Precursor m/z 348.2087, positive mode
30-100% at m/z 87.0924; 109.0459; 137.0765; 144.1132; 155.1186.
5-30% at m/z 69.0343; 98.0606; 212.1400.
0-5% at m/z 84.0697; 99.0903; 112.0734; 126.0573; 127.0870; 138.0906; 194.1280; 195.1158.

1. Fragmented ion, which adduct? [M+H]+
2. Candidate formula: C19H26FN3O2
3. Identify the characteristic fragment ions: 109.0459 = fluorobenzyl
4. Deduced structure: CC(C)(NCC(=O)N1CCN(C(=O)C2CC2)CC1)c1cccc(F)c1
5. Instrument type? Bruker timsTOF Pro 2
6. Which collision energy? 40 eV
7. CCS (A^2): 178.6
